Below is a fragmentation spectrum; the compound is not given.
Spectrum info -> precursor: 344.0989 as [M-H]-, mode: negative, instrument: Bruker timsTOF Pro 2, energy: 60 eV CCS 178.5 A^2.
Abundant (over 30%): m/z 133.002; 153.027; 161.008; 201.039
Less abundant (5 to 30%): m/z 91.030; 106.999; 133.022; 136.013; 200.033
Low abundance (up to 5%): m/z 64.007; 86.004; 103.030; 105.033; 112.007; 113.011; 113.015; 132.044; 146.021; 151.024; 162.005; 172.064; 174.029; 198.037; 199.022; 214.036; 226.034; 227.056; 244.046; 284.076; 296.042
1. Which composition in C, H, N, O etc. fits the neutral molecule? C13H14F3N5O3
2. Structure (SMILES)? COC(=O)C(C)(C)NC(=O)c1cc(C)nc2nc(C(F)(F)F)nn12
